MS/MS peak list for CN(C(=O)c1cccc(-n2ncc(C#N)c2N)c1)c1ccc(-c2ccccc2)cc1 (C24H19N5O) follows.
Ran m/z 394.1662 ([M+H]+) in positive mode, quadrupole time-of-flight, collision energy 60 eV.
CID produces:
strong (>30%): 156.056 [C9H6N3+] 183.067 [C10H7N4+]
medium (5-30%): 90.034 117.045 118.053 129.045 141.045 [C9H5N2+] 154.078 [C12H10+] 182.060 182.097 [C13H12N+] 211.063 [C11H7N4O+]
weak (<5%): 102.034 [C7H4N+] 130.044 152.063 [C12H8+] 153.070 [C12H9+] 166.041 [C10H4N3+] 167.073 [C12H9N+] 195.068 [C11H7N4+] 209.070 224.094 [C12H10N5+]
CCS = 195.4
